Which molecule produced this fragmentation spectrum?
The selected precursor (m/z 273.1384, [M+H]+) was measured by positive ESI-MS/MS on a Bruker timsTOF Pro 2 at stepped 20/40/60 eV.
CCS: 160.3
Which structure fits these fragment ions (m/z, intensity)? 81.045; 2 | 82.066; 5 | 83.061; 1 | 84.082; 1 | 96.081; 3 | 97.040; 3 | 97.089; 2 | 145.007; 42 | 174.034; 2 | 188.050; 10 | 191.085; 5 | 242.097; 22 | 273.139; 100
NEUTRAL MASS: 272.1307
PRECURSOR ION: C11H21N4O2S+
FORMULA: C11H20N4O2S
GROUPS: secondary amine, sulfonamide, piperidine, pyrazole
SMILES: CNCC1CCCN(S(=O)(=O)c2cnn(C)c2)C1
